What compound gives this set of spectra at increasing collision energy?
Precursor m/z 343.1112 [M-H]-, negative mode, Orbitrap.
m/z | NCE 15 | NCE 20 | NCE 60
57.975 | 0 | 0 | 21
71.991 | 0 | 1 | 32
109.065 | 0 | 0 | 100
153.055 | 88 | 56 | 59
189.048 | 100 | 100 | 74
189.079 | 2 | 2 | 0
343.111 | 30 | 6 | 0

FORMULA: C18H20N2O3S
SMILES: Cc1ccc(-c2csc(NC(=O)C3CCCCC3C(=O)O)n2)cc1
